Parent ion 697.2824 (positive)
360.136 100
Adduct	[2M+Na]+
Formula	C16H23N3O3S
Instrument	Bruker timsTOF Pro 2
Collision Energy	20 eV
Ccs	251.0
